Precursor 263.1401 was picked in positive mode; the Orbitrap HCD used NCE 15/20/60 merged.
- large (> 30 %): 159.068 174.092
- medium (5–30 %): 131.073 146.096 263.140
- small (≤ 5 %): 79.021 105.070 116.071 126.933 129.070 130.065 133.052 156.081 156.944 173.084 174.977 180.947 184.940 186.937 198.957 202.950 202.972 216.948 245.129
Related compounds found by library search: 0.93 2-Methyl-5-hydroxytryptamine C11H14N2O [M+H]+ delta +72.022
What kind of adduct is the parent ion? [M+H]+
Neutral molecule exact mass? 262.1317
Candidate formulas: C7H18N8OS (+1.5 ppm), C13H23ClO3 (-2.9 ppm), C14H18N2O3 (+4.1 ppm); 6 CHNOPSFCl formulas within 5 ppm
Elemental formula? C14H18N2O3
Precursor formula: C14H19N2O3+
Total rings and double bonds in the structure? 7
Compound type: Organoheterocyclic compounds > Indoles and derivatives > Tryptamines and derivatives
Structural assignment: c1cc2[nH]c(C)c(CCNC(=O)COC)c2cc1O
Identified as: SPR inhibitor 3
